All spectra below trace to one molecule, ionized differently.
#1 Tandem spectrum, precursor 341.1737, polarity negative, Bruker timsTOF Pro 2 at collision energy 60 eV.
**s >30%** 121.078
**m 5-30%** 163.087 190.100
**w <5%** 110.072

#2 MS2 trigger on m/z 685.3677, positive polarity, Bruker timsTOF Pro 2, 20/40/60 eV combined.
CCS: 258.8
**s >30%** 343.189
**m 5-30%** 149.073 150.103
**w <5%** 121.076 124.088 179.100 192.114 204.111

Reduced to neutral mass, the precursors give 342.1810 from 341.1737 as [M-H]-, 342.1802 from 685.3677 as [2M+H]+.
Q: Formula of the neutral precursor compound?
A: C17H22N6O2
Q: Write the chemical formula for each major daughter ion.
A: from the [2M+H]+ precursor, 343.189 C17H23N6O2+; 150.103 C8H12N3+; 149.073 C8H9N2O+; 124.088 C6H10N3+
Q: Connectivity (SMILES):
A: C1(NC(=O)c2ccnc(N(C)C)c2)CCN(c2cc(C)nn2C)C1=O
Q: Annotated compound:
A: N-[1-(1,3-dimethyl-1H-pyrazol-5-yl)-2-oxopyrrolidin-3-yl]-2-(dimethylamino)pyridine-4-carboxamide
